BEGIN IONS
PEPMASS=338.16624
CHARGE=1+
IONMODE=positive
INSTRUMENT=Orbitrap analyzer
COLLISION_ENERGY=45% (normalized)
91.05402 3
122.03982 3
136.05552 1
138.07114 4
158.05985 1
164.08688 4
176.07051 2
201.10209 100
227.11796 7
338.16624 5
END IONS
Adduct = [M+H]+
Formula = C20H20FN3O
Smiles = Cc1cc(N2CCN(c3ccc(F)cc3)CC2)nc2cc(O)ccc12
